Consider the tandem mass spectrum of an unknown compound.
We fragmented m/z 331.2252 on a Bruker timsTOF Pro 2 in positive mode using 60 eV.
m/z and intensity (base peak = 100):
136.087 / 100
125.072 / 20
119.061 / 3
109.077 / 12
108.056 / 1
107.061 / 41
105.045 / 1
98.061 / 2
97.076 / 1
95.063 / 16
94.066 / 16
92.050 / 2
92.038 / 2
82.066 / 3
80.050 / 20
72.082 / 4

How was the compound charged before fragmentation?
[M+H]+
Looking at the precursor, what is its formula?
C17H27N6O+
Elemental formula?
C17H26N6O
Determine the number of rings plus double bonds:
8
Translate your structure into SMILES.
CCN1CCOC(CNc2ncc(C)c(C)n2)C1c1cnn(C)c1
Identity:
N-{[(2S,3S)-4-ethyl-3-(1-methyl-1H-pyrazol-4-yl)morpholin-2-yl]methyl}-4,5-dimethylpyrimidin-2-amine
